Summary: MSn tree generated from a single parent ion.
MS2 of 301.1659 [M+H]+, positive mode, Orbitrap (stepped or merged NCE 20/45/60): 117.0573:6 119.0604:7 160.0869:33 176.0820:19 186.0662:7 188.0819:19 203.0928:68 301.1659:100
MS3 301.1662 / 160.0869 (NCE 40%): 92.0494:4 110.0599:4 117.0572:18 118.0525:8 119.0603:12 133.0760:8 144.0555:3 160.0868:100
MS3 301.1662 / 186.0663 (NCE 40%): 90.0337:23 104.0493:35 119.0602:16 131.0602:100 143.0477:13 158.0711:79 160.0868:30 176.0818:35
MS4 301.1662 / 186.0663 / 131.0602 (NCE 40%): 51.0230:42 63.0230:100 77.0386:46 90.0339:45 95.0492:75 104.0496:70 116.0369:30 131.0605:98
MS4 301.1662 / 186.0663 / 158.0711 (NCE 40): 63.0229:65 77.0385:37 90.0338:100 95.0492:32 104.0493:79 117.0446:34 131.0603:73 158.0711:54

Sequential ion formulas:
C16H21N4O2+, minus C7H11NO2 gives C9H10N3+
C16H21N4O2+, minus C6H13NO gives C10H8N3O+, minus C2HNO gives C8H7N2+
C16H21N4O2+, minus C6H13NO gives C10H8N3O+, minus CO gives C9H8N3+
Determine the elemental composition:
C16H20N4O2
Give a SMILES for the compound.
Cn1cc(-c2cncc(C(=O)NC3CCC(O)CC3)c2)cn1
Molecule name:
5-(1-methyl-1H-pyrazol-4-yl)-N-[(1r,4r)-4-hydroxycyclohexyl]pyridine-3-carboxamide
